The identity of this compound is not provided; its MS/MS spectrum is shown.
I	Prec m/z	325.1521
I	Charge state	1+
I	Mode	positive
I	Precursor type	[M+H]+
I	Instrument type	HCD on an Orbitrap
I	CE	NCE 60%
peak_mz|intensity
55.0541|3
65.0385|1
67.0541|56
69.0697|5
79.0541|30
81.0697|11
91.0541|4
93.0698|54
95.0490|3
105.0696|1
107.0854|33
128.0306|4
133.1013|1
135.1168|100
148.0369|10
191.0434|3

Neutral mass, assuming [M+H]+: 325.1521 - 1.0073 = 324.1448 Da.
With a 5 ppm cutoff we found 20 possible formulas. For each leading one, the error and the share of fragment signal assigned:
C15H16N8O +0.4 ppm, 99%
C17H19F3N2O -0.4 ppm, 100%
C14H20F4N2O2 -3.9 ppm, 100%
C14H20N4O5 +4.5 ppm, 99%
Candidates C17H19F3N2O and C14H20F4N2O2 share identical fragment coverage; final call C17H19F3N2O (-0.4 ppm, RDBE 8).
Reading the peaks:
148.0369 C6H5F3N+, loss of C11H15NO
135.1168 C10H15+, loss of C7H5F3N2O
128.0306 C6H4F2N+, loss of C11H16FNO
107.0854 C8H11+, loss of C9H9F3N2O
93.0698 C7H9+, loss of C10H11F3N2O
81.0697 C6H9+, loss of C11H11F3N2O
79.0541 C6H7+, loss of C11H13F3N2O
Structure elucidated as O=C(Nc1ccc(F)c(F)c1F)NC12CC3CC(CC(C3)C1)C2; its formula is C17H19F3N2O.
